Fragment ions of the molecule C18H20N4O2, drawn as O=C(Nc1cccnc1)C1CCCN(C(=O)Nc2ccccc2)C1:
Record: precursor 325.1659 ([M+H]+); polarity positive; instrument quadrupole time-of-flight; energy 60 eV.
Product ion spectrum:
77.0395:0.11,
78.0346:0.52,
84.0816:1.00,
92.0499:0.10,
95.0616:0.52,
107.0612:0.14,
112.0764:0.20,
121.0402:0.69
Ion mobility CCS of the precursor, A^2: 179.3
